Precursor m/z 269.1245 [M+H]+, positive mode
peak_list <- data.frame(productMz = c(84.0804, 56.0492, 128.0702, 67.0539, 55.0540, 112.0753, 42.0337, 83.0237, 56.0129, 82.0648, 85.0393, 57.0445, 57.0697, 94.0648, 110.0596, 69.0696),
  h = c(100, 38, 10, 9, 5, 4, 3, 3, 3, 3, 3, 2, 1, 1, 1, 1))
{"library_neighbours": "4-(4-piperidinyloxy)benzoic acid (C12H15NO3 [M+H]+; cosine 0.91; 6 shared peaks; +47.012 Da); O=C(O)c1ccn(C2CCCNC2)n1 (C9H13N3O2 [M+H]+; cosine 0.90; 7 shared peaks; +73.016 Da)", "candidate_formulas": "C11H16N4O4 (+0.3 ppm), C9H18F2N4OS (+1.1 ppm), C11H22ClFN2S (-1.5 ppm), C8H17FN4O5 (-4.0 ppm), C13H23Cl2F (+4.2 ppm); 7 CHNOPSFCl formulas within 5 ppm", "formula": "C11H16N4O4", "fragments": "128.0702 C6H10NO2+, 84.0804 C5H10N+, 56.0492 C3H6N+", "diagnostic_ions": "84.0804 = tetrahydropyridinium (piperidine type)", "groups": "carboxylic acid, urea, piperidine", "smiles": "Cc1noc(CNC(=O)N2CCCC(C(=O)O)C2)n1", "instrument": "Orbitrap ID-X", "collision_energy": "NCE 60"}
